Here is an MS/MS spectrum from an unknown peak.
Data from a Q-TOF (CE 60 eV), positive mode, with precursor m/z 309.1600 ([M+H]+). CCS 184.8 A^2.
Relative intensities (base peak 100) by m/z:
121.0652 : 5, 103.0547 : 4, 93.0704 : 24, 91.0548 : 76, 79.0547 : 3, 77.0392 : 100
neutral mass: 308.1525
diagnostic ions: 91.0548 = benzyl/tropylium; 77.0392 = phenyl
formula: C19H20N2O2
smiles: C1C(c2cccc(C#N)c2)OCCN1Cc1ccc(CO)cc1
